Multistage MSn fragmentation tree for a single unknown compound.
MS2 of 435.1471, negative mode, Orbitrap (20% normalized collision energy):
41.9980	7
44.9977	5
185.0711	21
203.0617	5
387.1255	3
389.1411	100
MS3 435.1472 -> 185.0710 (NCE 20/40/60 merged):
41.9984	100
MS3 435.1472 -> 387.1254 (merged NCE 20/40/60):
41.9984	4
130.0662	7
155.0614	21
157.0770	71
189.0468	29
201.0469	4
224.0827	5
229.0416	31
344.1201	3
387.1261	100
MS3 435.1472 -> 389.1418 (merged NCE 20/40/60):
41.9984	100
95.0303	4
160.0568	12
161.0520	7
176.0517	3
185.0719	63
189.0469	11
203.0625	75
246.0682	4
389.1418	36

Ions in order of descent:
C23H20FN4O4- -(C12H11FN2O3)-> C11H9N2O-
C23H20FN4O4- -(CH2O2)-> C22H18FN4O2-
PRECURSOR_TYPE: [M+HCOO]-. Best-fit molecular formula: C22H19FN4O2. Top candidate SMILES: c12ccccc1[nH]cc2CCNC(=O)Cn1cnc(-c2ccc(F)cc2)cc1=O.
